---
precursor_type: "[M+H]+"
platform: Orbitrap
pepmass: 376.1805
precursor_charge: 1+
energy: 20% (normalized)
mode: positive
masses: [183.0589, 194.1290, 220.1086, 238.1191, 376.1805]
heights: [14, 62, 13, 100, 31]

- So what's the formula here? C18H25N5O2S
- Contained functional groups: amide; pyrazole; thiazole
- Inferred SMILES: CC(C)(C)c1cnc(NC(=O)c2cnn3c2CC(CNC(C)=O)CC3)s1
